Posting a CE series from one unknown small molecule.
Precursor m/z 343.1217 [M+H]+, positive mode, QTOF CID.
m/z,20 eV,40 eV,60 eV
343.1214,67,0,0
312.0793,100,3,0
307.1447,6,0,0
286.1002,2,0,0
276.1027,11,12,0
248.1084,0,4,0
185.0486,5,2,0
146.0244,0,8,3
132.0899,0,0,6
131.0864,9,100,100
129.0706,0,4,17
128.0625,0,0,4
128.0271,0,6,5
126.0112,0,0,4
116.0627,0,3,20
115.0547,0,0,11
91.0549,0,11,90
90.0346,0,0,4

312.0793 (C18H15ClNO2+) is most intense at low collision energy but is overtaken by 131.0864 (C10H11+) at high collision energy.
Which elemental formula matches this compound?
C19H19ClN2O2
Translate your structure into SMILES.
CNC(=O)c1ccc(Cl)c(NC(=O)C2CCCc3ccccc32)c1
What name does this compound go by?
N-[2-chloro-5-(methylcarbamoyl)phenyl]-1,2,3,4-tetrahydronaphthalene-1-carboxamide
